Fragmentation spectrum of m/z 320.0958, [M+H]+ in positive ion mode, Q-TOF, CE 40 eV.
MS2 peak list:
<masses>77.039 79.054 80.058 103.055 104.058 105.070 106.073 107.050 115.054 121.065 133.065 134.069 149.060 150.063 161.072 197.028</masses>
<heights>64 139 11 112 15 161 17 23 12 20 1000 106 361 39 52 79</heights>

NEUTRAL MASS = 319.0878
PRECURSOR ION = C16H18NO4S+
FORMULA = C16H17NO4S
GROUPS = sulfonamide; benzene ring
SMILES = c1ccccc1C(C)NS(=O)(=O)c1ccc2c(c1)OCCO2
